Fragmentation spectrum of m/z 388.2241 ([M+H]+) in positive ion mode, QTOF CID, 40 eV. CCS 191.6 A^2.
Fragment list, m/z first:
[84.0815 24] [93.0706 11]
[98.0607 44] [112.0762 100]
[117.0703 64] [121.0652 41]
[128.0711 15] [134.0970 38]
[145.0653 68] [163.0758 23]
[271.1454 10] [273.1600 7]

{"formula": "C21H29N3O4", "smiles": "Cc1ccc(C(CNC(=O)C2CCN(C(=O)N3CCCC3)CC2)C(=O)O)cc1"}
